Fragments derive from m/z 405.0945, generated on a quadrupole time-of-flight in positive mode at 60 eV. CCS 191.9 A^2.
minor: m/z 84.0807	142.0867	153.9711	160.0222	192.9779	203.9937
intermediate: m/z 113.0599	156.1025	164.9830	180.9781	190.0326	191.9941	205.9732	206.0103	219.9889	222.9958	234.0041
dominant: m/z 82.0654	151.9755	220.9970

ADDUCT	[M+H]+
FORMULA	C19H20N2O4S2
SMILES	COC(=O)C1CCN(C(=O)COc2cc3sc(C)nc3c3sccc23)CC1
